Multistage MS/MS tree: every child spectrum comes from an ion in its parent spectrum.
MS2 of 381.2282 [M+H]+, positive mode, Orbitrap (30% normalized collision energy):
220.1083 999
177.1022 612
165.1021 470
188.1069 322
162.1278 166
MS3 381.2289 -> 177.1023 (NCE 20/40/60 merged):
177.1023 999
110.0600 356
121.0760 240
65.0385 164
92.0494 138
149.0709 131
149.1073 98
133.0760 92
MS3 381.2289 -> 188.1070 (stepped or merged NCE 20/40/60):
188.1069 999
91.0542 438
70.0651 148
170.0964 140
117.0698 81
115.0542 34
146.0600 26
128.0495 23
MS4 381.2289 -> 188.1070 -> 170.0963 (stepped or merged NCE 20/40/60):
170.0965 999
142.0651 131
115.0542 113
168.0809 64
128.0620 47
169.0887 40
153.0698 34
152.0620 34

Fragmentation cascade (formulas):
C22H29N4O2+ -(C12H16N2O)-> C10H13N2O+
C22H29N4O2+ -(C10H15N3O)-> C12H14NO+ -(H2O)-> C12H12N+
formula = C22H28N4O2
smiles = O=C(NCc1cccnc1N1CCOCC1)N1CCCC1Cc1ccccc1
